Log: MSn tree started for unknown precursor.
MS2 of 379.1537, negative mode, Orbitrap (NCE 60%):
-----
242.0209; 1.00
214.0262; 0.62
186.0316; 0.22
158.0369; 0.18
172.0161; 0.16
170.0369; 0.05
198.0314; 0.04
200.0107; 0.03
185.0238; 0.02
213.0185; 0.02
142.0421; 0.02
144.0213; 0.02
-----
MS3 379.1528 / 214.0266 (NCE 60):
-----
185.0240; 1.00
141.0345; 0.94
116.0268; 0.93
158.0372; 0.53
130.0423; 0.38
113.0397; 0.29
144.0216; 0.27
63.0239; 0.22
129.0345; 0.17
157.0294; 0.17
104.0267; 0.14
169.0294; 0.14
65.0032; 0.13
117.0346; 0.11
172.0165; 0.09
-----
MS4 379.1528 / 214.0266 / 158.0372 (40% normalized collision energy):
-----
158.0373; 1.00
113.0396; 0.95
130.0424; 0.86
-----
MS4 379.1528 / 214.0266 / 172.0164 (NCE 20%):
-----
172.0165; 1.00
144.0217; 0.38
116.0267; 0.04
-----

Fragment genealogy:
C23H23O5-, minus C11H17O gives C12H6O4-, minus C2O2 gives C10H6O2-
C23H23O5-, minus C11H17O gives C12H6O4-, minus C2H2O gives C10H4O3-
Question: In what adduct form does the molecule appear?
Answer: [M-H]-
Question: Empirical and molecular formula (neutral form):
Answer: C23H24O5
Question: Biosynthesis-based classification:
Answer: Shikimates and Phenylpropanoids > Xanthones > Plant xanthones
Question: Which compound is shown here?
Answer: 7-[(2E)-3,7-dimethylocta-2,6-dienoxy]-1,3-dihydroxyxanthen-9-one
Question: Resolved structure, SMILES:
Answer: CC(C)=CCCC(C)=CCOc1ccc2oc3cc(O)cc(O)c3c(=O)c2c1
Question: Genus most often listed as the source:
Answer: Cratoxylum
